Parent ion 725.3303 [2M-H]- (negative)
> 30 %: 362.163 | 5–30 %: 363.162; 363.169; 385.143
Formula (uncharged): C20H21N5O2
Instrument: Bruker timsTOF Pro 2
CE: stepped 20/40/60 eV
CCS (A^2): 266.0
